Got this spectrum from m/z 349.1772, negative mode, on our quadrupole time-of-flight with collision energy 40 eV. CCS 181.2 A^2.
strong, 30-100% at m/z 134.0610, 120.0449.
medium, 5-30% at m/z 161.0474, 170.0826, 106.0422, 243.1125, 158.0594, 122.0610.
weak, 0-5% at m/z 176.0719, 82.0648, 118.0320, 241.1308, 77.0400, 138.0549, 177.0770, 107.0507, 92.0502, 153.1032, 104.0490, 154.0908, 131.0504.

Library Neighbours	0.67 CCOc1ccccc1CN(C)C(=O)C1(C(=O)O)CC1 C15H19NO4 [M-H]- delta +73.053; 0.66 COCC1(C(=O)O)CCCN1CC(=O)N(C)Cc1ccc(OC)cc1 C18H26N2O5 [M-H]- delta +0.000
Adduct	[M-H]-
Neutral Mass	350.1842
Formula	C18H26N2O5
Smiles	COCC1(C(=O)O)CCCN1CC(=O)N(C)Cc1ccccc1OC
